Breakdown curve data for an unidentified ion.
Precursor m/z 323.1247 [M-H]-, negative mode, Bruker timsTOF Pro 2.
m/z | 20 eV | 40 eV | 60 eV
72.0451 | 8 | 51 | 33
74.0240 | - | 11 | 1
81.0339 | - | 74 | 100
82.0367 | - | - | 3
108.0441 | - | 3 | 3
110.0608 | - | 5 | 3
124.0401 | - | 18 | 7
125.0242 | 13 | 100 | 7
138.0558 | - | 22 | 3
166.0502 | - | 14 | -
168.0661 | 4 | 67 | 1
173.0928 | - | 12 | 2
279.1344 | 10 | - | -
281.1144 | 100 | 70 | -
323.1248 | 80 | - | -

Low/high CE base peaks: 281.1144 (C13H17N2O5-) / 81.0339 (C5H5O-).
FRAGMENTS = 281.1144 C13H17N2O5-; 173.0928 C7H13N2O3-; 168.0661 C8H10NO3-; 166.0502 C8H8NO3-; 138.0558 C7H8NO2-; 125.0242 C6H5O3-; 124.0401 C6H6NO2-; 81.0339 C5H5O-
FORMULA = C15H20N2O6
SMILES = CC(=O)N(CC(=O)O)CC1CN(C(=O)c2ccoc2C)CCO1
